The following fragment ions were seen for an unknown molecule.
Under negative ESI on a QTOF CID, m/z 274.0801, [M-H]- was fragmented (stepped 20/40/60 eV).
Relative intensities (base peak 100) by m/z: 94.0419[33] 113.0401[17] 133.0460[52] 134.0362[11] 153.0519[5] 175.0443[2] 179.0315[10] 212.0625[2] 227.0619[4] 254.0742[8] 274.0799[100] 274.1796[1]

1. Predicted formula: C14H11F2N3O
2. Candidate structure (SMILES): O=C(Nc1cnccn1)C1CC1c1ccc(F)cc1F
